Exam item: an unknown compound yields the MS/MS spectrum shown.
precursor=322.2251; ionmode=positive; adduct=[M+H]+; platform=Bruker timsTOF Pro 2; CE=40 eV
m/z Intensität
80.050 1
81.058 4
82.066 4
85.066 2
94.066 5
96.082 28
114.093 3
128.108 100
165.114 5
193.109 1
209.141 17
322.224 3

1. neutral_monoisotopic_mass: 321.2165
2. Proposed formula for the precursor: C16H28N5O2+
3. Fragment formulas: 209.141 C10H17N4O+, 165.114 C8H13N4+, 128.108 C7H14NO+, 96.082 C6H10N+, 94.066 C6H8N+
4. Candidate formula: C16H27N5O2
5. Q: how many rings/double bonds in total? 6
6. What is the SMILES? COC1CC(CN(C)c2ccnc(N3CCOCC3)n2)N(C)C1
7. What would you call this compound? N-{[(2S,4S)-4-methoxy-1-methylpyrrolidin-2-yl]methyl}-N-methyl-2-(morpholin-4-yl)pyrimidin-4-amine
